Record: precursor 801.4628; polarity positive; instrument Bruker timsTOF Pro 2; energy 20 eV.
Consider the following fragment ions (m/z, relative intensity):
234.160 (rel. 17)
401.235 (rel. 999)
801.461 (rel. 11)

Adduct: [2M+H]+
Formula: C22H29FN4O2
Precursor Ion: C44H59F2N8O4+
Fragments: 401.235 C22H30FN4O2+
Rdbe: 10
Smiles: CC(C(=O)NCC1CC(=O)N(C(C)(C)C)C1c1cnn(C)c1)c1ccccc1F
